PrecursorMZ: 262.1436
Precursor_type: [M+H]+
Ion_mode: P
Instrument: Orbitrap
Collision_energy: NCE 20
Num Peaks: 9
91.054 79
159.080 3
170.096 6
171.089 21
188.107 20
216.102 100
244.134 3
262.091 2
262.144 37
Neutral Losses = C2H6O (ethanol) to 216.102
Diagnostic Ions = 91.054 = benzyl/tropylium
Formula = C15H19NO3
Smiles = c1ccccc1CN1CCC(C(=O)OCC)C(=O)C1
